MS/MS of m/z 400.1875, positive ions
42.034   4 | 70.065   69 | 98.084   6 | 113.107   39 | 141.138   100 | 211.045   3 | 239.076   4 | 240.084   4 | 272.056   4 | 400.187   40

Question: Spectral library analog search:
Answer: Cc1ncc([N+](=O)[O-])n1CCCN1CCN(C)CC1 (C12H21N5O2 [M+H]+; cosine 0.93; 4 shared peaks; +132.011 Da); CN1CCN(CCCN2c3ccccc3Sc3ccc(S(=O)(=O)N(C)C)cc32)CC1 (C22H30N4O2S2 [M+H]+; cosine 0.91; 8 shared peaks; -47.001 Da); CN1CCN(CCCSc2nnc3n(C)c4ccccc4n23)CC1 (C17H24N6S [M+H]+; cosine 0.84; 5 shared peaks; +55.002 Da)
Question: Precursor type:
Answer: [M+H]+
Question: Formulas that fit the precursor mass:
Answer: C22H29N3S2 (-0.2 ppm), C13H29N5O7S (+3.6 ppm), C17H29F3NO4P (+4.0 ppm), C19H22FN7O2 (-4.2 ppm); 43 CHNOPSFCl formulas within 5 ppm
Question: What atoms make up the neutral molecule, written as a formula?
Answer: C22H29N3S2
Question: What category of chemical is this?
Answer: Benzothiazines / Phenothiazines
Question: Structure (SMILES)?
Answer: CCSc1ccc2c(c1)N(CCCN1CCN(C)CC1)c1ccccc1S2
Question: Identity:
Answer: thiethylperazine
Question: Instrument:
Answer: Orbitrap ID-X
Question: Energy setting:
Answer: NCE 20/30/60 merged
